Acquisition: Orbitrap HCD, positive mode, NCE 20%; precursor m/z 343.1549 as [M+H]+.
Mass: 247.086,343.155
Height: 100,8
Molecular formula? C21H18N4O. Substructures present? benzene ring; pyrazole. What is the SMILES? Cc1cc(C)n(C(=O)c2cnn(-c3ccccc3)c2-c2ccccc2)n1. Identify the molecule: 1-[(1,5-diphenyl-1H-pyrazol-4-yl)carbonyl]-3,5-dimethyl-1H-pyrazole.
